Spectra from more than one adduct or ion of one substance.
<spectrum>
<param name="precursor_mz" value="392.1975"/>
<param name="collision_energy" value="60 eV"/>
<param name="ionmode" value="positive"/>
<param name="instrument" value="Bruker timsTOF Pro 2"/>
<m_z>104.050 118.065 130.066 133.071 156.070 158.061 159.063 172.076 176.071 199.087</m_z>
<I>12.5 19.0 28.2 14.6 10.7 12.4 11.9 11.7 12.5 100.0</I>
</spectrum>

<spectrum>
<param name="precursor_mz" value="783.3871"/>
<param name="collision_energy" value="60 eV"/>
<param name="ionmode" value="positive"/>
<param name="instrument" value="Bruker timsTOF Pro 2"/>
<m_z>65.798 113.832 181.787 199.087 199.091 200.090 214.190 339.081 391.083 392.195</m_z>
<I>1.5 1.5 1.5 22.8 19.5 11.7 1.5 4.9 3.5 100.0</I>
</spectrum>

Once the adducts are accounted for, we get 391.1902 from 392.1975 as [M+H]+; 391.1899 from 783.3871 as [2M+H]+.
formula	C23H25N3O3
fragments	from the [M+H]+ precursor, 199.087 C12H11N2O+; 176.071 C10H10NO2+; 158.061 C10H8NO+; 130.066 C9H8N+; 118.065 C8H8N+
smiles	c1c2c(cc(OC)c1OC)CCN(C(=O)c1c(C)nn(-c3ccccc3)c1C)C2
